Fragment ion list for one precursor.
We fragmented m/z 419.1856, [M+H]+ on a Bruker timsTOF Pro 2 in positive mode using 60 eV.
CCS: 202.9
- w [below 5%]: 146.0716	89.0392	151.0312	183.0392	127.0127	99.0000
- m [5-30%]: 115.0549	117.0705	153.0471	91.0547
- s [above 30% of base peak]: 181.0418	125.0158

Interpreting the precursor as [M+H]+ gives M = 419.1856 - 1.0073, i.e. 418.1783 Da.
Elemental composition C21H27ClN4O3 (+2.8 ppm, RDBE 10), picked from 152 formulas within 10 ppm.
Identify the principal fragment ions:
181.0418 C10H10ClO+, loss of C11H18N4O2
153.0471 C9H10Cl+, loss of C12H18N4O3
125.0158 C7H6Cl+, loss of C14H22N4O3; chlorobenzyl
117.0705 C9H9+, loss of C12H19ClN4O3
115.0549 C9H7+, loss of C12H21ClN4O3
91.0547 C7H7+, loss of C14H21ClN4O3; benzyl/tropylium
Structural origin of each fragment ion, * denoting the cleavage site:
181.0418 *C(=O)c1ccc(Cl)c(CCC)c1
153.0471 *c1ccc(Cl)c(CCC)c1
125.0158 *Cc1cc(*)ccc1Cl
117.0705 *c1ccc(*)c(CCC)c1
Formula C21H27ClN4O3 - structure CCCc1cc(C(=O)N2CCCC(c3n[nH]cc3NC(=O)COC)C2)ccc1Cl.
